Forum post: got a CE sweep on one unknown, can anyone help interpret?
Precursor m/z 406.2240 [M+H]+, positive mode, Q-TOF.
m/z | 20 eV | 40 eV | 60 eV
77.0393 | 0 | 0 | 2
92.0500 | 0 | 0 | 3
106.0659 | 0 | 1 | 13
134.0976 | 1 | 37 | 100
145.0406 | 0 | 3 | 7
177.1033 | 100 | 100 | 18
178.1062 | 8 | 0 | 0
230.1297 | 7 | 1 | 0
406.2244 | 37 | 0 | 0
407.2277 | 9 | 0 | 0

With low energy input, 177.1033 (C10H13N2O+) is the prominent product ion; with high energy input, 134.0976 (C9H12N+) is.
- Fragment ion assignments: 177.1033 C10H13N2O+; 134.0976 C9H12N+; 106.0659 C7H8N+
- Formula: C23H27N5O2
- What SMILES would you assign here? C1(c2nc(-c3ccccc3)no2)CCN(C(=O)NCCCc2cccc(C)n2)CC1
